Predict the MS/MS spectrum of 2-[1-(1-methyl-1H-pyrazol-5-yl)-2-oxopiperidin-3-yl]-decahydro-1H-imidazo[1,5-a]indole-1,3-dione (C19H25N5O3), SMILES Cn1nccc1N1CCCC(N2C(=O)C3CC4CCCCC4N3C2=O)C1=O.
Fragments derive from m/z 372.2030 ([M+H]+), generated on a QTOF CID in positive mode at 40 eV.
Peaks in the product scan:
```
70.0649;0.03
123.0554;0.06
124.1128;0.26
125.0713;0.04
135.0807;0.03
150.1033;1.00
177.1057;0.03
195.1228;0.06
204.1134;0.03
219.1499;0.17
221.1039;0.15
231.1494;0.03
246.1605;0.31
247.1450;0.07
274.1553;0.18
372.2035;0.91
```
CCS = 192.6
